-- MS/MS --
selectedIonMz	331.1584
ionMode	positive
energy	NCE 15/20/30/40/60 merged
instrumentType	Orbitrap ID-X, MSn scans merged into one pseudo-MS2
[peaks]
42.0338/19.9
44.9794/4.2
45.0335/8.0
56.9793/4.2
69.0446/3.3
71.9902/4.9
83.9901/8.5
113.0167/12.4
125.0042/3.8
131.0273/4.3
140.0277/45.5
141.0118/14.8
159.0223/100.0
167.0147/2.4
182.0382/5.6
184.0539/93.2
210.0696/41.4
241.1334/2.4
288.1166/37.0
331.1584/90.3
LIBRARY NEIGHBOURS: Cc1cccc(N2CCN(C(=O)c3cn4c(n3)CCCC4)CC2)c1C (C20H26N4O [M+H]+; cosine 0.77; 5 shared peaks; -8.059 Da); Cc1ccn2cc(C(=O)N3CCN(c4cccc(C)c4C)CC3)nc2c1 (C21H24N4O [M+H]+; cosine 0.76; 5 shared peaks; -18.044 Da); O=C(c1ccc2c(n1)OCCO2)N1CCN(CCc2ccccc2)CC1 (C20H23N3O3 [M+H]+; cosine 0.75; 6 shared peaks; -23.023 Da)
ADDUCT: [M+H]+
FORMULA: C17H22N4OS
FRAGMENTS: 210.0696 C9H12N3OS+; 184.0539 C7H10N3OS+; 140.0277 C5H6N3S+
GROUPS: amide; aniline nitrogen; benzene ring; piperazine; thiazole
SMILES: CNc1nc(C(=O)N2CCN(c3cccc(C)c3C)CC2)cs1
